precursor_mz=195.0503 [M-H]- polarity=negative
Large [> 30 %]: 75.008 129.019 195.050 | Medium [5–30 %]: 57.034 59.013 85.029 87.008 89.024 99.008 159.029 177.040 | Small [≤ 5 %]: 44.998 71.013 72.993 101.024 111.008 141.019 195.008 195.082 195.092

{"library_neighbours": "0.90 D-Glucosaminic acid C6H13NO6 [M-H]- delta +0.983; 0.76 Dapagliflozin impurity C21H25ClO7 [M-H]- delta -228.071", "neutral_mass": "196.0583", "candidate_formulas": "C7H11ClF2N2 (-1.6 ppm), C5H7F3N4O (+1.9 ppm), C7H13FO3S (+3.2 ppm), C6H12O7 (-3.7 ppm)", "formula": "C6H12O7", "fragments": "177.040 C6H9O6-, 129.019 C5H5O4-, 99.008 C4H3O3-, 89.024 C3H5O3-, 87.008 C3H3O3-, 85.029 C4H5O2-, 75.008 C2H3O3-, 59.013 C2H3O2-", "rdbe": "1", "np_class": "Carbohydrates > Saccharides > Monosaccharides", "smiles": "O=C(O)C(O)C(O)C(O)C(O)CO", "name": "gluconic acid", "reported_from": "Escherichia coli, Arabidopsis thaliana and 6 more", "instrument": "Orbitrap ID-X", "collision_energy": "NCE 20"}
